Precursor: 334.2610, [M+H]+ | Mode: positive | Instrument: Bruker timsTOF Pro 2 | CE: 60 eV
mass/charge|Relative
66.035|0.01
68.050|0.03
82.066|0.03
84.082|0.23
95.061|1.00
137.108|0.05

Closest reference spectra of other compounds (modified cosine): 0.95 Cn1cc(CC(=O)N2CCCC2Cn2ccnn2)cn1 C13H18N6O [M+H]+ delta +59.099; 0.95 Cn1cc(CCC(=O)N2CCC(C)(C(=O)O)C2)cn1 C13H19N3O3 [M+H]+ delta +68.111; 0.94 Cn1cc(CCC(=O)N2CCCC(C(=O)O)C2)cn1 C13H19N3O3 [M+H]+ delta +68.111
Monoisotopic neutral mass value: 333.2529
Formula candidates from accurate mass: C15H32FN5O2 (-0.8 ppm), C16H36N3O2P (-2.4 ppm), C18H31N5O (+2.6 ppm), C18H39NS2 (+4.0 ppm), C17H35NO5 (+6.6 ppm); 7 CHNOPSFCl formulas within 10 ppm
Elemental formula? C18H31N5O
MS2 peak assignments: 137.108 C8H13N2+, 95.061 C5H7N2+, 84.082 C5H10N+, 82.066 C5H8N+, 68.050 C4H6N+
Deduced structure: Cc1nn(C(C)C)cc1CN1CCN(C(=O)C2CCCN2C)CC1
